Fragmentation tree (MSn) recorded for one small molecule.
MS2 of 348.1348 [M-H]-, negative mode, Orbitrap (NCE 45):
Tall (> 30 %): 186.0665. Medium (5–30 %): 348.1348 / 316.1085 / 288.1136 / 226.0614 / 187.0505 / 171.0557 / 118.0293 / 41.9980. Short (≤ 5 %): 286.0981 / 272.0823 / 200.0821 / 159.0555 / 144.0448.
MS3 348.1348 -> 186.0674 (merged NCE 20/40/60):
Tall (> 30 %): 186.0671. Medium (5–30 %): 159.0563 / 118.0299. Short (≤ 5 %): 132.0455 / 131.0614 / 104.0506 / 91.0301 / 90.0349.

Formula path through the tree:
C20H18N3O3- -(C10H10O2)-> C10H8N3O-
Q: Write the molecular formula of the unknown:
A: C20H19N3O3
Q: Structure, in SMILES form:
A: COc1ccccc1CCC(=O)Nc1cnc(-c2cccc(O)c2)nc1
